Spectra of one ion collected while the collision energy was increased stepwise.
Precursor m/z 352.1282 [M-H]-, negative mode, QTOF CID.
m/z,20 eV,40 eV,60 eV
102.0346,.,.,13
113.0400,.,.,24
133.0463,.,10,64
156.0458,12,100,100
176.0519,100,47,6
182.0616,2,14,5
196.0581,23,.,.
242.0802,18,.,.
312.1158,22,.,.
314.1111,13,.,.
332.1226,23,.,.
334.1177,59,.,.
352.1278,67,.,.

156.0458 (C10H6NO-) becomes the base peak at high energy, while 176.0519 (C10H7FNO-) holds that role at low energy.
Question: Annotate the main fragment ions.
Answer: 334.1177 C17H15F3N3O-, 332.1226 C17H16F2N3O2-, 314.1111 C17H14F2N3O-, 312.1158 C17H15FN3O2-, 242.0802 C12H11F3NO-, 196.0581 C10H8F2NO-, 182.0616 C12H8NO-, 176.0519 C10H7FNO-
Question: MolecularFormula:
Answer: C17H18F3N3O2
Question: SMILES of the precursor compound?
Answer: O=C(NC1CC(O)C1n1cccn1)c1ccccc1CCC(F)(F)F
